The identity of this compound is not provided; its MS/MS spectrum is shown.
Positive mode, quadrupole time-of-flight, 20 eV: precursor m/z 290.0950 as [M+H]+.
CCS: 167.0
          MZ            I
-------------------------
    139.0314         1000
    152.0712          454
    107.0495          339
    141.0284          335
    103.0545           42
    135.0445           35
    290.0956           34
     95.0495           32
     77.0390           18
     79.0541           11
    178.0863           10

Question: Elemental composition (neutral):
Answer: C16H16ClNO2
Question: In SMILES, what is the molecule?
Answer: CC(NC(=O)COc1ccccc1)c1ccccc1Cl
